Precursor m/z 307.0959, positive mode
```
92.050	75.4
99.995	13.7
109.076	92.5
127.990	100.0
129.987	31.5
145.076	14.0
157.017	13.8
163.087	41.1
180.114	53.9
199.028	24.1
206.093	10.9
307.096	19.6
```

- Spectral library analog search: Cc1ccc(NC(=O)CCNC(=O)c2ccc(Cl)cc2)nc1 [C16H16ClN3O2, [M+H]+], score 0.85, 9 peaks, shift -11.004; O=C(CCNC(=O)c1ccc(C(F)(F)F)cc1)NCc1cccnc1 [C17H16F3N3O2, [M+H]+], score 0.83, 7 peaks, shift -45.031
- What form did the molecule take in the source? [M+H]+
- Which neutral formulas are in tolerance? C6H17Cl2FN8O (-0.1 ppm), C14H15ClN4O2 (+0.9 ppm), C9H16Cl2N8 (+3.7 ppm), C12H19O7P (+5.8 ppm), C14H20ClFO2S (+9.7 ppm); 66 CHNOPSFCl formulas within 10 ppm
- Which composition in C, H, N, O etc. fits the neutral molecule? C14H15ClN4O2
- Fragment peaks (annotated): 127.990 C5H3ClNO+; 109.076 C6H9N2+; 92.050 C6H6N+
- Any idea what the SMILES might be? O=C(CCNC(=O)c1cc(Cl)c[nH]1)NCc1ccccn1
- Instrument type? Bruker timsTOF Pro 2
- Energy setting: stepped 20/40/60 eV
- CCS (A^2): 170.9
